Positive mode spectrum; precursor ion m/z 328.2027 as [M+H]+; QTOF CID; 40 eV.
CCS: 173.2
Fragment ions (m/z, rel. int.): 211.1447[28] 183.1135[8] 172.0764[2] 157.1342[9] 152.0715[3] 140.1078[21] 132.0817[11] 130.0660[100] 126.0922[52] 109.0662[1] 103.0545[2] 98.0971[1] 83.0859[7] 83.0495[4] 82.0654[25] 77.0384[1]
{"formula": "C19H25N3O2", "groups": "amide; benzene ring; indole; piperidine", "smiles": "C1CN(C(=O)CCn2ccc3ccccc32)CCC1CC(=O)NC"}
